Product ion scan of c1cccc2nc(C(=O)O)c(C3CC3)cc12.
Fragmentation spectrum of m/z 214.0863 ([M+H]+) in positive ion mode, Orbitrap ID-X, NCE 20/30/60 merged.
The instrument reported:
128.0493 = 2 C9H6N+ | 166.0654 = 3 C12H8N+ | 167.0730 = 88 C12H9N+ | 168.0808 = 100 C12H10N+ | 186.0914 = 6 C12H12NO+ | 196.0757 = 10 C13H10NO+ | 214.0863 = 11 C13H12NO2+
